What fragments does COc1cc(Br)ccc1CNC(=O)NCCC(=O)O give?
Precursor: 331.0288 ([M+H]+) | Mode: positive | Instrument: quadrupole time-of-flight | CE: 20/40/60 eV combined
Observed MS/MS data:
89.040=10 [C7H5+] 168.966=62 [C7H6Br+] 196.972=2 [C7H6BrN2+] 198.976=100 [C8H8BrO+]
Ion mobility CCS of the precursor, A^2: 166.6
